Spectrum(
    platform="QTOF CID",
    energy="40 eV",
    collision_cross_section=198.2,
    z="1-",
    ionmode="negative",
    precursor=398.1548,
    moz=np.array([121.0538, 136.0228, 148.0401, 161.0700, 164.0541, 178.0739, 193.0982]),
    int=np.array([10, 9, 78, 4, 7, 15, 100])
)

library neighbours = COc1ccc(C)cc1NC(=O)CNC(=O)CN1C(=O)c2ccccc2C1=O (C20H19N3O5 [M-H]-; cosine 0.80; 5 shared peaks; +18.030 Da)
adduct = [M-H]-
candidate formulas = C21H22F5NO (-0.2 ppm), C14H25N9OS2 (-0.7 ppm), C21H25N3O3S (+1.0 ppm), C16H20F3N7O2 (-2.5 ppm); 108 CHNOPSFCl formulas within 10 ppm
formula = C21H25N3O3S
precursor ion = C21H24N3O3S-
fragments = 193.0982 C10H13N2O2-; 178.0739 C9H10N2O2-; 164.0541 C9H10NS-; 161.0700 C9H9N2O-; 148.0401 C8H6NO2-; 136.0228 C7H6NS-; 121.0538 C7H7NO-
smiles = COc1ccc(C)cc1NC(=O)CNC(=O)CN1CCCSc2ccccc21
name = N-{[(2-methoxy-5-methylphenyl)carbamoyl]methyl}-2-(2,3,4,5-tetrahydro-1,5-benzothiazepin-5-yl)acetamide
